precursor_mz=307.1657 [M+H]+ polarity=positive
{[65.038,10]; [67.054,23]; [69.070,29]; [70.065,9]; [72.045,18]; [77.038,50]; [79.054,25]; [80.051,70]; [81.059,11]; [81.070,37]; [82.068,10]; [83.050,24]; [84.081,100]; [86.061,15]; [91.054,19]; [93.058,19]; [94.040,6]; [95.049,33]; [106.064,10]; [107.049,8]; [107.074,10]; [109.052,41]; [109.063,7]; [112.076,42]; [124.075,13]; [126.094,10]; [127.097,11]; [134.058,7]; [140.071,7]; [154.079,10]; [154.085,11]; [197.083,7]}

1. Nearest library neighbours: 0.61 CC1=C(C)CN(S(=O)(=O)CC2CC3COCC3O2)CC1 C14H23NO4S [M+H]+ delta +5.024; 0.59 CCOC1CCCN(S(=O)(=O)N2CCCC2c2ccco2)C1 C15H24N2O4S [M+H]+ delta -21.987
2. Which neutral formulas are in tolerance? C16H22N2O4 (+1.5 ppm), C11H22F4N2O3 (+5.8 ppm), C17H23FN2S (+6.0 ppm), C15H25F2O2P (+7.8 ppm); 24 CHNOPSFCl formulas within 10 ppm
3. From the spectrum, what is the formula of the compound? C16H22N2O4
4. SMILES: O=C1CCCCC(CC(=O)N2CCOC(c3ccco3)C2)N1
5. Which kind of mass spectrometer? Bruker timsTOF Pro 2
6. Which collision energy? 60 eV
7. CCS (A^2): 173.9
